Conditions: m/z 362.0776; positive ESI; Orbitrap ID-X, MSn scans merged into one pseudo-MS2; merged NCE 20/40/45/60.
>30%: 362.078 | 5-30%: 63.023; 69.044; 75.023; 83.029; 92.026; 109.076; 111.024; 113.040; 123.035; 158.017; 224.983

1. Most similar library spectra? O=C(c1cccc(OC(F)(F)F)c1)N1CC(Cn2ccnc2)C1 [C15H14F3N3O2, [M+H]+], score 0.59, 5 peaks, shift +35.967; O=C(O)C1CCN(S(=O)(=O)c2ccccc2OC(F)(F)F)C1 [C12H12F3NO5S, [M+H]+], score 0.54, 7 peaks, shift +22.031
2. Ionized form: [M+H]+
3. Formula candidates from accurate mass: C14H14F3N3O3S (-1.3 ppm), C9H17F5NO6P (-2.9 ppm), C17H16NO6P (-3.3 ppm), C15H15F3NO4P (+3.4 ppm); 59 CHNOPSFCl formulas within 5 ppm
4. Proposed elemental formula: C14H14F3N3O3S
5. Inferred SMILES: O=S(=O)(c1ccccc1OC(F)(F)F)N1CC(Cn2ccnc2)C1
